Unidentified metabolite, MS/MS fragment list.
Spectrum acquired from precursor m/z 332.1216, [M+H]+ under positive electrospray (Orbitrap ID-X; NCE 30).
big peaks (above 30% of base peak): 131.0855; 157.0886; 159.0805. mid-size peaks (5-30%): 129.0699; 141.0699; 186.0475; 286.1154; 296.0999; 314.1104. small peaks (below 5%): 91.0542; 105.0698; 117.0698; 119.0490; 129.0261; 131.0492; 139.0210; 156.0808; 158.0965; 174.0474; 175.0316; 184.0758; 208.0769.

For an [M+H]+ ion, the uncharged species has mass 332.1216 - 1.0073 = 331.1143 Da.
Entry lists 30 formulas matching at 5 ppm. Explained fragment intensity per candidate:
C14H16F3N3O3 -0.2 ppm, 92%
C18H19FNO2P +1.8 ppm, 98%
C17H15F2N3O2 +3.3 ppm, 98%
Fragment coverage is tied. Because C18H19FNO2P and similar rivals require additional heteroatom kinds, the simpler C17H15F2N3O2 is chosen (+3.3 ppm; RDBE 11).
Proposed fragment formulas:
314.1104 C17H14F2N3O+, loss of water (H2O)
186.0475 C7H6F2N3O+, loss of C10H10O
159.0805 C11H11O+, loss of C6H5F2N3O
157.0886 C11H11N+, loss of C6H5F2N2O2
141.0699 C11H9+, loss of C6H7F2N3O2
131.0855 C10H11+, loss of C7H5F2N3O2
129.0699 C10H9+, loss of C7H7F2N3O2
Each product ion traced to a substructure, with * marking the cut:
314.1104 *Cc1ccccc1C1(*)CCN(C(=O)c2cc(C(F)F)ncn2)C1
159.0805 *CCC1(C*)OCc2ccccc21
Result: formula C17H15F2N3O2, SMILES C12(CCN(C(=O)c3cc(C(F)F)ncn3)C1)OCc1ccccc12
A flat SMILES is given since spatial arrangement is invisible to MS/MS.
